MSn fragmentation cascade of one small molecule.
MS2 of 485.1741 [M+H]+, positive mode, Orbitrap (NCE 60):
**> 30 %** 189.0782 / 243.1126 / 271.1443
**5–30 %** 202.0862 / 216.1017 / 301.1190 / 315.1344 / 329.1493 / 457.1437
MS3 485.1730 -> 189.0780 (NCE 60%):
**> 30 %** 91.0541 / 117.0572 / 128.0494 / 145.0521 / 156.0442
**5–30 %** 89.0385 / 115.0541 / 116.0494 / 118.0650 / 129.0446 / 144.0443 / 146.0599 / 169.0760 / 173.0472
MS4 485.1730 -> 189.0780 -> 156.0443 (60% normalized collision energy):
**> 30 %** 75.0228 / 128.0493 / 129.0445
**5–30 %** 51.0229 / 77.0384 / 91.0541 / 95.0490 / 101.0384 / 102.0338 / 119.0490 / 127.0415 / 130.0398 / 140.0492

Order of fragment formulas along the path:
C25H29N2O6S+ -(C14H18NO4S)-> C11H11NO2+ -(CH5O)-> C10H6NO+
- What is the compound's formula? C25H28N2O6S
- SMILES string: CCOC(=O)C1CCCN(c2c(S(=O)(=O)c3ccccc3)cnc3cc(OC)c(OC)cc23)C1
- Chemical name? ethyl 1-[3-(benzenesulfonyl)-6,7-dimethoxyquinolin-4-yl]piperidine-3-carboxylate
